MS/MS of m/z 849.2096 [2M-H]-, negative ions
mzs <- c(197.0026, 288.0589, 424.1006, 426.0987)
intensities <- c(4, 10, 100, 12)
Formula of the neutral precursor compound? C18H23N3O5S2. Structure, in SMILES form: CCN(CC)S(=O)(=O)c1cc(C(=O)Nc2cccc(S(N)(=O)=O)c2)ccc1C. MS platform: Bruker timsTOF Pro 2. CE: 60 eV. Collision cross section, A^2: 270.9.
